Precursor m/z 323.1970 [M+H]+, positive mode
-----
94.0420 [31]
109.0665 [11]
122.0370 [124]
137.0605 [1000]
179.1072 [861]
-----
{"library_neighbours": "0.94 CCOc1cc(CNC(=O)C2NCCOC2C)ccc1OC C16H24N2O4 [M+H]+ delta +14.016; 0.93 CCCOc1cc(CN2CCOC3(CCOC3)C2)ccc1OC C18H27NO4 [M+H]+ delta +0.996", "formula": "C17H26N2O4", "fragments": "179.1072 C11H15O2+, 137.0605 C8H9O2+, 122.0370 C7H6O2+, 94.0420 C6H6O+", "smiles": "c1(OCCC)cc(CN2CCOC(C)C2C(N)=O)ccc1OC", "name": "(2R,3S)-4-[(4-methoxy-3-propoxyphenyl)methyl]-2-methylmorpholine-3-carboxamide", "instrument": "Bruker timsTOF Pro 2", "collision_energy": "40 eV", "ccs": "181.7"}
